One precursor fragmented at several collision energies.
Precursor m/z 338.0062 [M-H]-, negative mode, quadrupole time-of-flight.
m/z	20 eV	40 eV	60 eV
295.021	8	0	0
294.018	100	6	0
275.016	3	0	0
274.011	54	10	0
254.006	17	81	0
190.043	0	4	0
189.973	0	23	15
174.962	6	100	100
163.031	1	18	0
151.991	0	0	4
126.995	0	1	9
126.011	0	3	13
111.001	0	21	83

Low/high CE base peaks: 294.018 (C11H11ClF2NO2S-) / 174.962 (C6H4ClO2S-).
Q: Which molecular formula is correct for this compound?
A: C12H12ClF2NO4S
Q: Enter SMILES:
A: O=C(O)C1CN(S(=O)(=O)c2cccc(Cl)c2)CCC1(F)F
